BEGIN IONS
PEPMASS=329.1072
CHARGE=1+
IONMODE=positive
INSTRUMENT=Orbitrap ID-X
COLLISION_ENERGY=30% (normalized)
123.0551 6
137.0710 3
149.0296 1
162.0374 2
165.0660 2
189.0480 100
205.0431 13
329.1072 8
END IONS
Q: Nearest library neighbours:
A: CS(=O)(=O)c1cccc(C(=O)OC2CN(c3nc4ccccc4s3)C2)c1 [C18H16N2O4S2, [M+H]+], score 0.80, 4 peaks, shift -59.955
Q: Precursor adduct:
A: [M+H]+
Q: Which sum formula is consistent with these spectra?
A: C16H16N4O2S
Q: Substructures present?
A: ester; benzene ring; pyrazole; thiazole
Q: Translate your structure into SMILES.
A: CCn1nccc1C(=O)OC1CN(c2nc3ccccc3s2)C1
